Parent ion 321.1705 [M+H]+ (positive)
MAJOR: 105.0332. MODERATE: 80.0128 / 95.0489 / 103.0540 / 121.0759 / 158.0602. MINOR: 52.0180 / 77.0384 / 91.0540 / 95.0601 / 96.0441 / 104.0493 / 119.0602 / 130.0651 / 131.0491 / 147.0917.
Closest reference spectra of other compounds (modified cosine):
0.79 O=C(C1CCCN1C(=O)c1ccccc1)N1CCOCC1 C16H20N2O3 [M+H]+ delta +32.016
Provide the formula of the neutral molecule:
C19H20N4O
Formula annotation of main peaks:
158.0602 C10H8NO+, 121.0759 C7H9N2+, 104.0493 C7H6N+, 80.0128 C4H2NO+
2D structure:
c1ccc(-c2oncc2CN2CCN(c3ccccn3)CC2)cc1
Proposed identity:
1-[(5-PHENYL-1,2-OXAZOL-4-YL)METHYL]-4-(PYRIDIN-2-YL)PIPERAZINE
Instrument:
Orbitrap ID-X
Collision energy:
NCE 60%
